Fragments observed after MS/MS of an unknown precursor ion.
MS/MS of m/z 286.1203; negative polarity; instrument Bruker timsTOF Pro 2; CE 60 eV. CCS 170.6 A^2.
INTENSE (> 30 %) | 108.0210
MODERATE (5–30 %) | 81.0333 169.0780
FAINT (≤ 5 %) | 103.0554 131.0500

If [M-H]- is correct, the neutral compound is 286.1203 + 1.0073 = 287.1276 Da.
28 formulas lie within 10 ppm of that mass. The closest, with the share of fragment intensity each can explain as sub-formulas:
C12H18FN3O4 -1.9 ppm, 100%
C15H17N3O3 +2.0 ppm, 100%
C13H22NO4P -3.7 ppm, 100%
Result: C15H17N3O3 (+2.0 ppm, RDBE 9). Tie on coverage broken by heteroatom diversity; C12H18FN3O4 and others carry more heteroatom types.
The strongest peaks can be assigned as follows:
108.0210 C4H2N3O-, loss of C11H14O2
103.0554 C8H7-, loss of C7H9N3O3
Possible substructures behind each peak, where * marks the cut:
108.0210 *C(=O)Nc1cnn(*)c1
103.0554 *CCc1ccccc1*
The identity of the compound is CCn1cc(NC(=O)CCc2ccccc2C(=O)O)cn1, formula C15H17N3O3.
